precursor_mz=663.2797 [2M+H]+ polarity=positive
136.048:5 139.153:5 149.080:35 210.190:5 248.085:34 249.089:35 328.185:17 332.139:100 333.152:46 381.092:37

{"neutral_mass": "331.1354", "formula": "C17H21N3O2S", "precursor_ion": "C34H43N6O4S2+", "smiles": "c1(-c2cccc(OC)c2)nnc(SC2CCOCC2)n1CC=C", "name": "3-(3-methoxyphenyl)-5-(oxan-4-ylsulfanyl)-4-(prop-2-en-1-yl)-4H-1,2,4-triazole", "instrument": "Bruker timsTOF Pro 2", "collision_energy": "40 eV", "ccs": "250.8"}
